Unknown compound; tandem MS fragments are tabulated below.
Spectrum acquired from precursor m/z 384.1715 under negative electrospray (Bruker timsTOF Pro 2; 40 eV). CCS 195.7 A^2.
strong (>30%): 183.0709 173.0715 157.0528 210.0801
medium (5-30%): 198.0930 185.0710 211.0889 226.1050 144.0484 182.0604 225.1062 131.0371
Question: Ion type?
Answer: [M-H]-
Question: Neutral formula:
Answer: C24H23N3O2
Question: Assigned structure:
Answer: COc1ccc2[nH]cc(C3=CCN(Cc4cc5ccccc5[nH]c4=O)CC3)c2c1
